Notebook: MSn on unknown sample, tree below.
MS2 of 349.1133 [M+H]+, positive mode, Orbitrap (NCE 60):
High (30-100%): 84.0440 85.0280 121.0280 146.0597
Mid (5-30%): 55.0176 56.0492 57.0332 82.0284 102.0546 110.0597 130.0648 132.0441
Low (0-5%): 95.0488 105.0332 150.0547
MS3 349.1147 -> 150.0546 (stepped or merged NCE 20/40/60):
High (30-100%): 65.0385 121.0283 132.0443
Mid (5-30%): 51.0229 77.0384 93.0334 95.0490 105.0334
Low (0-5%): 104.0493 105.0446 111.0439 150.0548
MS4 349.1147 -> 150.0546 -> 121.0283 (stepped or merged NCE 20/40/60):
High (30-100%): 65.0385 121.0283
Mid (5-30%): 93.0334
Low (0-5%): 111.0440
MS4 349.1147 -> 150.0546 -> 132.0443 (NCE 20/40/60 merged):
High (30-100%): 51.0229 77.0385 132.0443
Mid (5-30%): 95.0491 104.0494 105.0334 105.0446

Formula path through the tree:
C15H17N4O6+ -(C7H9N3O4)-> C8H8NO2+ -(CH3N)-> C7H5O2+
C15H17N4O6+ -(C7H9N3O4)-> C8H8NO2+ -(H2O)-> C8H6NO+
Formula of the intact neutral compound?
C15H16N4O6
Structural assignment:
n1nc2ccccc2c(=O)n1CCC(=O)NC(CCC(=O)O)C(=O)O
